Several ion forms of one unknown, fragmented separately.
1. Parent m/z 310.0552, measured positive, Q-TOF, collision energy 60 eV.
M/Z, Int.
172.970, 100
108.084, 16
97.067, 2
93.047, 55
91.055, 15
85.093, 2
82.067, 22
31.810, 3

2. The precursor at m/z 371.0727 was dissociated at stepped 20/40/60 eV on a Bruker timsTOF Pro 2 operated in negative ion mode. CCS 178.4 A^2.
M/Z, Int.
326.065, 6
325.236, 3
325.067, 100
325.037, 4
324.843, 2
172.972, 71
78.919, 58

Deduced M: 326.0745 from 310.0552 as [M+H-NH3]+; 326.0745 from 371.0727 as [M+HCOO]-.
Q: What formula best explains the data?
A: C13H19BrN4O
Q: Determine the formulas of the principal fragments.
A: from the [M+HCOO]- precursor, 325.067 C13H18BrN4O-, 172.972 C5H6BrN2-, 78.919 Br-
Q: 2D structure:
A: Cn1ncc(Br)c1CC(=O)NC1CC(N)C12CCC2
